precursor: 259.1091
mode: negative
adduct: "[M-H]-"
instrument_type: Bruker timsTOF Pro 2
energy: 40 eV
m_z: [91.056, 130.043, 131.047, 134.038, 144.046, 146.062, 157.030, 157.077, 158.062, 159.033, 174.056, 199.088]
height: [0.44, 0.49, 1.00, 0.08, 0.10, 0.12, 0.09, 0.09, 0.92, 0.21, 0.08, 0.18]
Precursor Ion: C14H15N2O3-
Formula: C14H16N2O3
Smiles: C(c1ccccc1C(=O)O)N(C)c1c(C)noc1C
